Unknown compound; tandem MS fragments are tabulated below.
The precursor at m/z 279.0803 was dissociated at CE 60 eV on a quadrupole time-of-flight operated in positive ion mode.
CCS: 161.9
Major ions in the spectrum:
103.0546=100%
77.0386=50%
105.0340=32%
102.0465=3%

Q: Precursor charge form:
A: [M+H]+
Q: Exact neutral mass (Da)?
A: 278.0725
Q: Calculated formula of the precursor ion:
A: C13H15N2O3S+
Q: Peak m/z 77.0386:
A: C6H5+
Q: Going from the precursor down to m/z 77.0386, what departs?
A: C7H10N2O3S
Q: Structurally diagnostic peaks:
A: 77.0386 = phenyl
Q: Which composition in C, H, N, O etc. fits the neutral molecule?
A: C13H14N2O3S
Q: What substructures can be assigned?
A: sulfonamide, benzene ring
Q: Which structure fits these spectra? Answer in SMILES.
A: O=S1(=O)CCCN1Cc1ncc(-c2ccccc2)o1
